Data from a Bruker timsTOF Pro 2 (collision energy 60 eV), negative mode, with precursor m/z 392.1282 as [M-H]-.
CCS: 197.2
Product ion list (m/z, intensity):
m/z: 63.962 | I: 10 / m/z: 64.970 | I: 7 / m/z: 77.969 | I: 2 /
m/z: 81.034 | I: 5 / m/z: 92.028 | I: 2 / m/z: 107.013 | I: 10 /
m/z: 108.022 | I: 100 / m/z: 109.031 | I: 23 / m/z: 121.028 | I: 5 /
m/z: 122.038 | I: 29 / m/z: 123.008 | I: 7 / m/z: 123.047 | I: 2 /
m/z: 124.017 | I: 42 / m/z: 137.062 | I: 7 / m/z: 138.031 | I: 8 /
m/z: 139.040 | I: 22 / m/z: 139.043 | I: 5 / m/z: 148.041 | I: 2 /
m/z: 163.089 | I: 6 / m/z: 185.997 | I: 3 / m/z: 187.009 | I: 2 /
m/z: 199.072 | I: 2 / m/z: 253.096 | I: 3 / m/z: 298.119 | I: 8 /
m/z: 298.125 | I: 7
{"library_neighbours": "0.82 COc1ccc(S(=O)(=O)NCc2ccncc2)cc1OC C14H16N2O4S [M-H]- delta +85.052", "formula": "C18H23N3O5S", "fragments": "163.089 C9H11N2O-; 137.062 C8H9O2-; 121.028 C7H5O2-; 64.970 HO2S-; 63.962 O2S-", "groups": "methoxy, sulfonamide, benzene ring, pyridine, morpholine", "smiles": "COc1ccc(S(=O)(=O)NCc2ccc(N3CCOCC3)nc2)cc1OC"}
